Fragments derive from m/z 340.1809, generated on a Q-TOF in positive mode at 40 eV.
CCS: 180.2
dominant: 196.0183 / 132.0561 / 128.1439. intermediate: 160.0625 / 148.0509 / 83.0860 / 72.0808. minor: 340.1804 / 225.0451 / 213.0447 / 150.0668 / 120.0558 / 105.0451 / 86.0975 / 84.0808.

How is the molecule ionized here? [M+H]+
Give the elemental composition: C15H25N5O2S
Elucidated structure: CC(C)CC(CN(C)C)NS(=O)(=O)c1cnc2c(cnn2C)c1
Exam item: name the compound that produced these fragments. N-[1-(dimethylamino)-4-methylpentan-2-yl]-1-methyl-1H-pyrazolo[3,4-b]pyridine-5-sulfonamide
